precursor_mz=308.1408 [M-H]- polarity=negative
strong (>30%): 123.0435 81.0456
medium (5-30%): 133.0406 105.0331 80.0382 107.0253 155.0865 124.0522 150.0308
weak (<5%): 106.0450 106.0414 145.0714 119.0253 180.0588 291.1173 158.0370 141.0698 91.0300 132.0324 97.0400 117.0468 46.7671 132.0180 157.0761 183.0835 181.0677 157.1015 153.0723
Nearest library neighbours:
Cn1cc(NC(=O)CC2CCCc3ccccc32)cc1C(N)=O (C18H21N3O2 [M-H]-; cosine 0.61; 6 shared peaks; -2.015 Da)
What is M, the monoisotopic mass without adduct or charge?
309.1477
Based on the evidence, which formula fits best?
C18H19N3O2
Which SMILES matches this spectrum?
NC(=O)c1cc(NC(=O)C2CC23CCCc2ccccc23)c[nH]1
Which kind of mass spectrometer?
Bruker timsTOF Pro 2
CE:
60 eV
CCS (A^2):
174.1
